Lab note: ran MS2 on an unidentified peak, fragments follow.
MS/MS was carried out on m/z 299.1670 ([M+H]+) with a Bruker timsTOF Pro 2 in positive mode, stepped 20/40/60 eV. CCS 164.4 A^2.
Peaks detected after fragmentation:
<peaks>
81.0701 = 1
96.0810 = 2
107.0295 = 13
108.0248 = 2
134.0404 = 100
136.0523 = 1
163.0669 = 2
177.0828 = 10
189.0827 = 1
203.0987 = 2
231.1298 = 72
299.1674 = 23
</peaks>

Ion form [M+H]+; neutral M computed as 299.1670 - 1.0073 = 298.1597.
24 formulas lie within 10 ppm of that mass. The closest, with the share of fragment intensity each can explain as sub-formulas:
C17H19FN4 +1.2 ppm, 99%
C7H17F3N10 +2.5 ppm, 92%
C14H20F2N4O -2.7 ppm, 63%
The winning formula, C17H19FN4, shows a +1.2 ppm deviation and RDBE 10.
Assigned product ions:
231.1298 C14H16FN2+, loss of C3H4N2
177.0828 C10H10FN2+, loss of C7H10N2
134.0404 C8H5FN+, loss of C9H15N3
107.0295 C7H4F+, loss of C10H16N4
Result: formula C17H19FN4, SMILES N1(Cc2ccc(F)cc2C#N)CCCCC1Cn1cccn1
